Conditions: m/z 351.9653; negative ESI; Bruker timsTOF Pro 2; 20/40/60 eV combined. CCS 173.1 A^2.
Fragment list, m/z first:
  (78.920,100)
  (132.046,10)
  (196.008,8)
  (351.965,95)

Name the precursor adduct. [M-H]-
Can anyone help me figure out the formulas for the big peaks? 196.008 C8H6NO3S-, 78.920 Br-
Fragment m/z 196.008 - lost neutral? C6H5Br
List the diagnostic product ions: 78.920 = bromide
What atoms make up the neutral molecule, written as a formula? C14H12BrNO3S
Write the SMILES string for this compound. CS(=O)(=O)c1cccc(NC(=O)c2ccccc2Br)c1
Name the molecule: 2-bromo-N-(3-methanesulfonylphenyl)benzamide
